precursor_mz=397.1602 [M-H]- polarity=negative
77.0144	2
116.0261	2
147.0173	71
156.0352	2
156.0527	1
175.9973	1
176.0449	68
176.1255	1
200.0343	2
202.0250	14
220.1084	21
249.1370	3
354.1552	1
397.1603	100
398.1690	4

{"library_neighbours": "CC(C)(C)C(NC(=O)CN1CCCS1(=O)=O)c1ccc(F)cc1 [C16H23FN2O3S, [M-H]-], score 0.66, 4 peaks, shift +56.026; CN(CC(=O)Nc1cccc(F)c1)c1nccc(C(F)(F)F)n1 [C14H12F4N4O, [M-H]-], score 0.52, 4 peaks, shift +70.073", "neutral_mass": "398.1678", "formula": "C17H21F3N6O2", "smiles": "n1cc(C2OCCC2NC(=O)NCc2cnc(C(F)(F)F)nc2)cn1C(C)C", "instrument": "Bruker timsTOF Pro 2", "collision_energy": "20/40/60 eV combined", "ccs": "192.8"}
